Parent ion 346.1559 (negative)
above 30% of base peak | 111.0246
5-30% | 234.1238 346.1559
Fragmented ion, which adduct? [M-H]-. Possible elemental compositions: C11H19F2N9O2 (+0.6 ppm), C13H25N5O4S (+1.3 ppm), C16H24F3N3S (-3.2 ppm), C18H22FN3O3 (-3.9 ppm), C9H24F2N7O3P (-4.2 ppm); 23 CHNOPSFCl formulas within 5 ppm. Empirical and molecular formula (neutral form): C18H22FN3O3. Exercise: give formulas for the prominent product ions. 234.1238 C12H16N3O2-. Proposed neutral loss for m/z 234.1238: C6H5FO. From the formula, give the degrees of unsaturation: 9. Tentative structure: C1(Cn2ccnc2)CC(O)C(NC(=O)CCOc2ccccc2F)C1. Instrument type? Orbitrap ID-X. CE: NCE 15.
